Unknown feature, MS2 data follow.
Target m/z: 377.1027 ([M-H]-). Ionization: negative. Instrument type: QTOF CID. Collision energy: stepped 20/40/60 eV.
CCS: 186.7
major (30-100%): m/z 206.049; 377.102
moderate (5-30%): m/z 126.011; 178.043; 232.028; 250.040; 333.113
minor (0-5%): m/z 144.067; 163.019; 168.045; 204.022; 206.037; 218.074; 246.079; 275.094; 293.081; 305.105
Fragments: 333.113 C16H18ClN4O2-; 232.028 C11H7ClN3O-; 206.049 C10H9ClN3-
Neutral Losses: CO2 (carbon dioxide) to 333.113
Formula: C17H19ClN4O4
Smiles: CCc1c(C(=O)N2CCOC(CC(=O)O)C2)nnn1-c1cccc(Cl)c1
